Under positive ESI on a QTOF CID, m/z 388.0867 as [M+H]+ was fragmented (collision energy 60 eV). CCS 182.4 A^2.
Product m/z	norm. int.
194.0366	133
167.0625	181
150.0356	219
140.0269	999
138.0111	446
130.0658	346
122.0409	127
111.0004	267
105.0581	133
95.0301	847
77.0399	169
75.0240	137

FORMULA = C19H15ClFN3O3
GROUPS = lactam, benzene ring, aryl fluoride, aryl chloride
SMILES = c1cc(F)cc(OCc2noc(C3CC(=O)N(c4ccc(Cl)cc4)C3)n2)c1
